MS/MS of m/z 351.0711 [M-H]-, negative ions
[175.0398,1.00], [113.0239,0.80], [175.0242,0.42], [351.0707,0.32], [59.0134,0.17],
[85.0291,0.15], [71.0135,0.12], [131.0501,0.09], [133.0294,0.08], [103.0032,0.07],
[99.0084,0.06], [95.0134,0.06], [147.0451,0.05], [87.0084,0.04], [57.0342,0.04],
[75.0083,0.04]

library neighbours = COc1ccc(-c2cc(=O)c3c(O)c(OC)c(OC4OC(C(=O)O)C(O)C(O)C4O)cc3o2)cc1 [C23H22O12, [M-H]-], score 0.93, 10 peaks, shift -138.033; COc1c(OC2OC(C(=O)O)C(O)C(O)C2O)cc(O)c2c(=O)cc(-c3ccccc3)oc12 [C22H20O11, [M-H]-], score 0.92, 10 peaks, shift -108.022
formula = C16H16O9
diagnostic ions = 175.0242 = glucuronate minus water, 113.0239 = hexuronic-acid or hexose ring fragment, 59.0134 = acetate or sugar cross-ring ion
class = Coumarins and derivatives / Coumarin glycosides
groups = carboxylic acid; alcohol; glycoside; benzene ring
name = 4-Methylumbelliferylglucuronide
smiles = Cc1cc(=O)oc2cc(OC3OC(C(=O)O)C(O)C(O)C3O)ccc12
instrument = Orbitrap ID-X
collision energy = NCE 15/20/60 merged
